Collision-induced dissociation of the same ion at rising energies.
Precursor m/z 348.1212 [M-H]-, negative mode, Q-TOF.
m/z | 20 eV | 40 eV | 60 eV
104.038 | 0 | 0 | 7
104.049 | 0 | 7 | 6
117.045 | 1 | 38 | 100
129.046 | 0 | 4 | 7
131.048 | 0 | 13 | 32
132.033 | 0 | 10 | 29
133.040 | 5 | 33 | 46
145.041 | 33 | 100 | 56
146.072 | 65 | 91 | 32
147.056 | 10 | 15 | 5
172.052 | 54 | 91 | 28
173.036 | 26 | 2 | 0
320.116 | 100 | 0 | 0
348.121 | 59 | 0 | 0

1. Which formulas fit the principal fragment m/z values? 173.036 C9H5N2O2-, 172.052 C9H6N3O-, 147.056 C8H7N2O-, 146.072 C8H8N3-, 145.041 C8H5N2O-, 133.040 C7H5N2O-, 131.048 C9H7O-, 117.045 C7H5N2-
2. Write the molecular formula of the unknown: C17H15N7O2
3. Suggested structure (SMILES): Cc1ccc(NC(=O)Cn2c(=O)[nH]c3ccccc32)cc1-n1cnnn1
